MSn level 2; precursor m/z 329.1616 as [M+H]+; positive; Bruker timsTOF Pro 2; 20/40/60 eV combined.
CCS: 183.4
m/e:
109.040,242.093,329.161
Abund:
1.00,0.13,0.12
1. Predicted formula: C17H20N4O3
2. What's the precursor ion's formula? C17H21N4O3+
3. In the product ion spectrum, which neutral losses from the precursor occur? C4H9NO (morpholine) to 242.093
4. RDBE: 10
5. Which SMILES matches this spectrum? c1(C)c(NC(=O)c2ccn(C)n2)cccc1C(=O)N1CCOCC1
